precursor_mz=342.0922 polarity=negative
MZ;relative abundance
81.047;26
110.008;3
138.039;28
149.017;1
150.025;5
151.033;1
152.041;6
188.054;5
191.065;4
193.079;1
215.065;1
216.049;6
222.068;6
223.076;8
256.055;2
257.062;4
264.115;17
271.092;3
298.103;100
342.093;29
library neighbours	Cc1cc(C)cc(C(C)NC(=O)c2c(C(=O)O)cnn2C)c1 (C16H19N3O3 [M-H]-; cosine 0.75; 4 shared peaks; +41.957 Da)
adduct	[M-H]-
candidate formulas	C17H17N3O3S (+1.2 ppm), C12H20F3N3OS2 (-1.5 ppm), C12H23FNO5PS (-6.9 ppm), C7H18ClF4N7S (+7.5 ppm); 76 CHNOPSFCl formulas within 10 ppm
formula	C17H17N3O3S
smiles	C=CCN(C(=O)c1ccc(C(=O)O)cn1)c1nc2c(s1)CCCC2
instrument	Bruker timsTOF Pro 2
collision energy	20/40/60 eV combined
ccs	192.7
